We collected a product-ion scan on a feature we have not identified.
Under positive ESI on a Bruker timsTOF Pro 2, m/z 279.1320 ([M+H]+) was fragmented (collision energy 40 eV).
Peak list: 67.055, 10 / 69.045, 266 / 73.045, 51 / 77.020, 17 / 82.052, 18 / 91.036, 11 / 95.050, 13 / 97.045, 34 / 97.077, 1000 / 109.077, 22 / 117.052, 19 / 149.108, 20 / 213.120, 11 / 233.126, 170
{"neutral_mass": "278.1242", "precursor_ion": "C12H18F3N2O2+", "fragments": "233.126 C11H16F3N2+, 97.077 C5H9N2+, 73.045 C4H6F+, 69.045 C3H5N2+", "neutral_losses": "CH2O2 (formic acid (or H2O + CO)) to 233.126", "formula": "C12H17F3N2O2", "rdbe": "4", "groups": "carboxylic acid; pyrazole; trifluoromethyl", "smiles": "CCc1cnn(C(C)(CCCC(F)(F)F)C(=O)O)c1", "name": "2-(4-ethyl-1H-pyrazol-1-yl)-6,6,6-trifluoro-2-methylhexanoic acid"}
